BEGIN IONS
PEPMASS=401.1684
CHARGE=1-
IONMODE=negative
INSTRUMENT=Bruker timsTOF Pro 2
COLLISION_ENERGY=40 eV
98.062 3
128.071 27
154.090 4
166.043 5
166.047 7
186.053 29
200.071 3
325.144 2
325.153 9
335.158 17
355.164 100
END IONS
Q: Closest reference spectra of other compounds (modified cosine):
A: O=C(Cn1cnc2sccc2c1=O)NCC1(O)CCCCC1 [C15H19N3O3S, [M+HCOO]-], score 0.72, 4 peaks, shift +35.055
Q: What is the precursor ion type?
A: [M+HCOO]-
Q: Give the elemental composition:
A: C18H23F3N2O2
Q: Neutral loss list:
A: CH2O2 (formic acid from the adduct) to 355.164
Q: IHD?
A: 7
Q: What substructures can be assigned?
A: amide, tertiary amine, benzene ring, pyrrolidine, trifluoromethyl
Q: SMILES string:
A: O=C(NC1CCN(Cc2ccc(C(F)(F)F)cc2)C1)C1CCOCC1
Q: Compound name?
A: N-(1-{[4-(trifluoromethyl)phenyl]methyl}pyrrolidin-3-yl)oxane-4-carboxamide
